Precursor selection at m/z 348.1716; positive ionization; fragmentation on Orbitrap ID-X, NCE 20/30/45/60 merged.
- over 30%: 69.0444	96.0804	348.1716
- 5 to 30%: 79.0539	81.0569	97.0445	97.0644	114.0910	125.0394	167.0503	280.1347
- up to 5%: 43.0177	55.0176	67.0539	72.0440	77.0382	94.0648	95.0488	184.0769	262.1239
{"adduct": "[M+H]+", "neutral_mass": "347.1645", "precursor_ion": "C18H23FN3O3+", "formula": "C18H22FN3O3", "smiles": "O=C(CCOc1ccccc1F)NC1CC(Cn2ccnc2)CC1O"}
